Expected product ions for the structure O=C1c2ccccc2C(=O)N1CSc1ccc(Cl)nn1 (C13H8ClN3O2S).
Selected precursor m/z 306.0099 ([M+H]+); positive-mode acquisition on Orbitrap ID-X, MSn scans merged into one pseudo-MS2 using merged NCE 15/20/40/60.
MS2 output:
- mass = 160.0392 rel = 100
- mass = 77.0385 rel = 39
- mass = 133.0283 rel = 27
- mass = 105.0334 rel = 21
- mass = 51.0229 rel = 20
- mass = 95.0491 rel = 17
- mass = 306.0100 rel = 7
- mass = 104.0256 rel = 6
- mass = 105.0446 rel = 6
- mass = 130.0286 rel = 4
- mass = 104.0493 rel = 3
- mass = 50.0151 rel = 3
- mass = 130.0399 rel = 2
- mass = 76.0307 rel = 2
- mass = 66.0464 rel = 2
- mass = 53.0385 rel = 2
